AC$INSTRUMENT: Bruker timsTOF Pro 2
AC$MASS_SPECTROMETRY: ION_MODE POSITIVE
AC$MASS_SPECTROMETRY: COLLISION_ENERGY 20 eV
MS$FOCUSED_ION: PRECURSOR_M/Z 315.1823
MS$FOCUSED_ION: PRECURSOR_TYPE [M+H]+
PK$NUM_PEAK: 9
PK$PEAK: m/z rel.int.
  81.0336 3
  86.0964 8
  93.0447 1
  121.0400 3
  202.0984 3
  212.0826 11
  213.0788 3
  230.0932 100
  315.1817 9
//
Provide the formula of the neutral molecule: C17H22N4O2. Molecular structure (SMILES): Cc1cnc(C(=O)NCC(c2ccco2)N2CCCCC2)cn1. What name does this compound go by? N-[2-(furan-2-yl)-2-(piperidin-1-yl)ethyl]-5-methylpyrazine-2-carboxamide.
